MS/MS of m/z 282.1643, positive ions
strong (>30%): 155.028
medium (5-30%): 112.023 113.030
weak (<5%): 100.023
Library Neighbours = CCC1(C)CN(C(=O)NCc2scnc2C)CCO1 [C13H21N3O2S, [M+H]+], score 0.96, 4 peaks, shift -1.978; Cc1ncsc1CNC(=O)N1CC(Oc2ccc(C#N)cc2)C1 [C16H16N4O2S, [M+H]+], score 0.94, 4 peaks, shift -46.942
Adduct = [M+H]+
Formula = C14H23N3OS
Fragments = 155.028 C6H7N2OS+, 113.030 C5H7NS+, 112.023 C5H6NS+
Smiles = Cc1ncc(CNC(=O)N(C2CC2)C(C)C(C)C)s1
Instrument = Bruker timsTOF Pro 2
Collision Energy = 40 eV
Ccs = 171.7
